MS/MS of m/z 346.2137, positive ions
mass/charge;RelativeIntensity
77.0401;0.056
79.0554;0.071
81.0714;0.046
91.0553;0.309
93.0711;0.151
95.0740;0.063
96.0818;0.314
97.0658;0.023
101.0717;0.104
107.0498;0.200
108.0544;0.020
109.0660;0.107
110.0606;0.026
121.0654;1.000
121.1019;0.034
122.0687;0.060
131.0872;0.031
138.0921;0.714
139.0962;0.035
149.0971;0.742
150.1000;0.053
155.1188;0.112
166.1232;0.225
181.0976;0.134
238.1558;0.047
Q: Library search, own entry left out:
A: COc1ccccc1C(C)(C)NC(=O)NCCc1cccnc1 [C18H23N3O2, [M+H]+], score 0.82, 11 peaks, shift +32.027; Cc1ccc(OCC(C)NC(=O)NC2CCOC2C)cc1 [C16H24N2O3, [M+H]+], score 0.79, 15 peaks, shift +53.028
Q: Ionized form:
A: [M+H]+
Q: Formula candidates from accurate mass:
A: C9H28FN9O2S (-1.9 ppm), C11H29ClFN7O2 (+2.6 ppm), C19H27N3O3 (+3.4 ppm), C16H31N3O3S (-6.3 ppm), C14H27F4N3O2 (+7.2 ppm); 26 CHNOPSFCl formulas within 10 ppm
Q: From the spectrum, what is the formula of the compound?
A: C19H27N3O3
Q: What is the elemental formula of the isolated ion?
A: C19H28N3O3+
Q: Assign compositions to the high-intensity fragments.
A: 166.1232 C10H16NO+, 149.0971 C10H13O+, 138.0921 C8H12NO+, 121.0654 C8H9O+, 107.0498 C7H7O+, 96.0818 C6H10N+, 93.0711 C7H9+, 91.0553 C7H7+
Q: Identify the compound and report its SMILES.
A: Cc1ccc(OCC(C)NC(=O)NC(C)Cc2c(C)noc2C)cc1
Q: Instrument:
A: Bruker timsTOF Pro 2
Q: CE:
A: 40 eV
Q: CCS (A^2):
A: 182.5
